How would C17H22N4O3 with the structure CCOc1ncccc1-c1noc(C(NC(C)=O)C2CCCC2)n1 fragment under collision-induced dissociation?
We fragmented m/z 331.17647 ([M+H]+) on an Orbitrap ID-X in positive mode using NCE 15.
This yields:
- (98.09638, 15) = C6H12N+
- (136.05055, 11) = C6H6N3O+
- (140.10695, 100) = C8H14NO+
- (164.04640, 3)
- (164.08185, 84) = C8H10N3O+
- (168.10200, 7)
- (192.07681, 3) = C9H10N3O2+
- (244.10825, 11) = C13H14N3O2+
- (247.14415, 2)
- (261.13467, 2) = C13H17N4O2+
- (289.16611, 5) = C15H21N4O2+
- (303.14535, 3) = C15H19N4O3+
- (331.17630, 16) = C17H23N4O3+
